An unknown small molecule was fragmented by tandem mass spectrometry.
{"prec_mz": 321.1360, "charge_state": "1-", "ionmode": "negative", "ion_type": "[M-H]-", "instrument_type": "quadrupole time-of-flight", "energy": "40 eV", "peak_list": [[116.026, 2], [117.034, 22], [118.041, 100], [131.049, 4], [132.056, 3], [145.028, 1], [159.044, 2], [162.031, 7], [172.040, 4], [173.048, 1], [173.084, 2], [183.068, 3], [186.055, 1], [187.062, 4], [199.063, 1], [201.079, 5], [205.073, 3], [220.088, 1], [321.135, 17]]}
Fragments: 201.079 C10H9N4O-; 187.062 C9H7N4O-; 131.049 C9H7O-; 118.041 C6H4N3-; 117.034 C8H5O-
Formula: C18H18N4O2
Groups: amide, benzene ring, pyridine, morpholine, imidazole
Smiles: c1ccc(C2CN(C(=O)c3ccc4nc[nH]c4n3)CCO2)c(C)c1
Name: 4-{3H-imidazo[4,5-b]pyridine-5-carbonyl}-2-(2-methylphenyl)morpholine
